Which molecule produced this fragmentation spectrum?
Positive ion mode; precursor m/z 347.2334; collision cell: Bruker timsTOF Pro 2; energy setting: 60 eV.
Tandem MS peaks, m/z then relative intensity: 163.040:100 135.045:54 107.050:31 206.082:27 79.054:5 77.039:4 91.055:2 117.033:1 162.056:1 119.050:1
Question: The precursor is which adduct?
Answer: [M+H]+
Question: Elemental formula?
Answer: C20H30N2O3
Question: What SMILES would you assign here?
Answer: C(CN(C(=O)c1ccc(C(=O)O)cc1C)C(C)C)N1CCCCCC1
